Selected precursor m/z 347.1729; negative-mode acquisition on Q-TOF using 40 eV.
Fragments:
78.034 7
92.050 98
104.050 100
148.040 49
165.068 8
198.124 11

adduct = [M-H]-
candidate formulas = C17H24N4O4 (+1.2 ppm), C17H32O3S2 (+2.6 ppm), C12H25ClN8O2 (+3.7 ppm), C18H25FN4S (+5.1 ppm), C16H27F2N2O2P (+6.8 ppm); 38 CHNOPSFCl formulas within 10 ppm
formula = C17H24N4O4
smiles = CN(C)C(=O)N1CCC(C(=O)NC(Cc2ccncc2)C(=O)O)CC1
